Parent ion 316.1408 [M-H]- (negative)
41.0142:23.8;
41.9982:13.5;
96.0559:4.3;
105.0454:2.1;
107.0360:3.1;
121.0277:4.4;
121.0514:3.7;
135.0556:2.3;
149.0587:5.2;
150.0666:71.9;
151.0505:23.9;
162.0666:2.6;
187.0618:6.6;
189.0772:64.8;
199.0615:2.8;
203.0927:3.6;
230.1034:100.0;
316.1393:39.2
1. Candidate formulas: C11H24FNO8 (-1.6 ppm), C10H19F4N5O2 (+1.9 ppm), C15H19N5O3 (-2.2 ppm), C8H24FN7OS2 (+4.1 ppm), C9H24ClN5O5 (+4.7 ppm); 16 CHNOPSFCl formulas within 5 ppm
2. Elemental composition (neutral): C15H19N5O3
3. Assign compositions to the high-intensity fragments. 230.1034 C11H12N5O-, 189.0772 C9H9N4O-, 150.0666 C7H8N3O-
4. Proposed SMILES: CCOCC(=O)Nc1cc(C)nn1-c1nc(=O)c2c([nH]1)CCC2
5. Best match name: 2-ethoxy-N-(3-methyl-1-(4-oxo-4,5,6,7-tetrahydro-3H-cyclopenta(d)pyrimidin-2-yl)-1H-pyrazol-5-yl)acetamide
6. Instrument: Orbitrap ID-X, MSn scans merged into one pseudo-MS2
7. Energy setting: merged NCE 20/30/40/60
